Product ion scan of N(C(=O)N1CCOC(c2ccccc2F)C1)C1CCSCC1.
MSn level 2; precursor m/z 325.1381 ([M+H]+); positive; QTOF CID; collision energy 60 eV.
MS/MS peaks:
strong (>30%): 70.029 [C3H4NO+] 91.054 [C7H7+] 101.039 103.055 109.045 [C7H6F+] 118.066 [C8H8N+] 121.045 [C8H6F+] 137.064 146.046
medium (5-30%): 72.045 [C3H6NO+] 115.055 [C9H7+] 122.053 [C8H7F+] 135.048 136.056 [C8H7FN+] 138.071 [C8H9FN+] 148.056 [C9H7FN+]
Collision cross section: 176.9
